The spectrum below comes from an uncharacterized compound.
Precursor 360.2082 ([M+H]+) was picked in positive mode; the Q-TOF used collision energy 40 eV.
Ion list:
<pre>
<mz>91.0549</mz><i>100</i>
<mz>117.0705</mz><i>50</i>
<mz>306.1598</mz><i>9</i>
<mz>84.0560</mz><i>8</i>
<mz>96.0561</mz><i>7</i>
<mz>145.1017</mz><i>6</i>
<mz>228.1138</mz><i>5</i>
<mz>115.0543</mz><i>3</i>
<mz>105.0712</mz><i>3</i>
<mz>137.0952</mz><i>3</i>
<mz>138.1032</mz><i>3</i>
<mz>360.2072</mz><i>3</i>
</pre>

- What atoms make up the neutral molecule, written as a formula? C23H25N3O
- Suggested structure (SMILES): O=C(Nc1cnn(CC2CC2)c1)C(CCc1ccccc1)c1ccccc1
